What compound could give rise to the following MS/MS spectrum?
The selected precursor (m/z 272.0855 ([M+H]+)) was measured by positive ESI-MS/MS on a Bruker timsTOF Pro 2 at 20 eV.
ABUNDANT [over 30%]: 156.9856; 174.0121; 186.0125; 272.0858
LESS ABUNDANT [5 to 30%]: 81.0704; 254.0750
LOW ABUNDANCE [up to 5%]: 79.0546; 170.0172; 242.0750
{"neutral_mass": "271.0775", "neutral_losses": "H2O (water) to 254.0750", "formula": "C13H15ClFNO2", "smiles": "c1(C(=O)NCCC2CCCO2)ccc(Cl)cc1F"}
